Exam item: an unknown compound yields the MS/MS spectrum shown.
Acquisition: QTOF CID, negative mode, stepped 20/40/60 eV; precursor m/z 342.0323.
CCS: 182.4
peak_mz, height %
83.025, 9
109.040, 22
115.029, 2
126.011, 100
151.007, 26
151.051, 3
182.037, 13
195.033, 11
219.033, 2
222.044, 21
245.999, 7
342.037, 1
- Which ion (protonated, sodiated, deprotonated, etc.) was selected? [M-H]-
- Which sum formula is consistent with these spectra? C13H14ClN3O4S
- Which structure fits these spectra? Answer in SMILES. Cc1nc(CS(=O)(=O)C(C)C(=O)Nc2ccc(Cl)cc2)no1
- Any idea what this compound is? N-(4-chlorophenyl)-2-[(5-methyl-1,2,4-oxadiazol-3-yl)methanesulfonyl]propanamide
